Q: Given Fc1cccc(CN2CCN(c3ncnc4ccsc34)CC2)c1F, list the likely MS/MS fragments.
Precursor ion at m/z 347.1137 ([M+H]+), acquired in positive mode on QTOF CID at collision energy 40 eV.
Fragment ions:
178.044 100 C8H8N3S+
347.114 67 C17H17F2N4S+
165.036 56 C7H7N3S+
137.017 48 C6H5N2S+
151.033 33
127.036 24 C7H5F2+
164.029 21 C7H6N3S+
211.105 11 C11H13F2N2+
CCS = 180.3
